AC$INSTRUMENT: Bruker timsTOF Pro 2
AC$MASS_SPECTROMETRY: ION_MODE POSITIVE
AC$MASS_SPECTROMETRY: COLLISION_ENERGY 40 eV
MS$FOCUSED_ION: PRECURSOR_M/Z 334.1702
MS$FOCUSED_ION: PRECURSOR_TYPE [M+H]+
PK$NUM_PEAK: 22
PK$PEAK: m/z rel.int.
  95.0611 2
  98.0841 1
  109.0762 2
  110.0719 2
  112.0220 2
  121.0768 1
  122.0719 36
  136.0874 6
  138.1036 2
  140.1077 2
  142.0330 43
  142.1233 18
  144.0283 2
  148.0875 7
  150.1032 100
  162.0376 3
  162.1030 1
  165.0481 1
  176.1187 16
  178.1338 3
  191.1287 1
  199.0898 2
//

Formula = C16H23N5OS
Smiles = COCc1nc(CN2CCCN(c3ccc(C)nn3)CC2)cs1
